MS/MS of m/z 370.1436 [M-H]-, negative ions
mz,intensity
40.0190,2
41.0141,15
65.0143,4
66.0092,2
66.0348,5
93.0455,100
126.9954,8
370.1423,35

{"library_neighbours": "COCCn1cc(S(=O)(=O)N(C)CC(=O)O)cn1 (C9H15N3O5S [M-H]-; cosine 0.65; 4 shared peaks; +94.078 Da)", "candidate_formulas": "C10H23F5N5O2P (-0.2 ppm), C19H22ClN5O (-1.1 ppm), C22H23F2NS (-2.8 ppm), C16H23ClFN5O2 (-4.2 ppm); 39 CHNOPSFCl formulas within 5 ppm", "formula": "C19H22ClN5O", "class": "Benzenoids > Phenol ethers", "smiles": "N#CNC(=NCCCCCCOc1ccc(Cl)cc1)Nc1ccncc1", "instrument": "Orbitrap ID-X, MSn scans merged into one pseudo-MS2", "collision_energy": "merged NCE 20/30/40/60"}
